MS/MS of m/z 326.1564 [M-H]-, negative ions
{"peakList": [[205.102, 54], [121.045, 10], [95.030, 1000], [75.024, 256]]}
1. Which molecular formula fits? C20H22FNO2
2. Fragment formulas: 95.030 C6H4F-; 75.024 C6H3-
3. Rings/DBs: 10
4. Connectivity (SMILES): CC(c1ccccc1F)N1CCC(c2ccccc2C(=O)O)CC1
5. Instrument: Bruker timsTOF Pro 2
6. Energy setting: 40 eV
7. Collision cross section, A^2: 186.1
